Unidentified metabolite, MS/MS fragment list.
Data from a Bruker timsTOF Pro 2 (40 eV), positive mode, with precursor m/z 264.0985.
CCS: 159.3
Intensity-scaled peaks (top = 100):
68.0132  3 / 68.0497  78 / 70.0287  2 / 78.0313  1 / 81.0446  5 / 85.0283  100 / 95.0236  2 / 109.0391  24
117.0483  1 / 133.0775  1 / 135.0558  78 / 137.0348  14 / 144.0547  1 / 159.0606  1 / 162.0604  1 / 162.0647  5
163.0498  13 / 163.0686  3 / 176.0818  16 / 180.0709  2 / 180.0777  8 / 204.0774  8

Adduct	[M+H]+
Formula	C12H13N3O4
Smiles	O=C1CC(NC(=O)c2cc(=O)[nH]c(C3CC3)n2)CO1
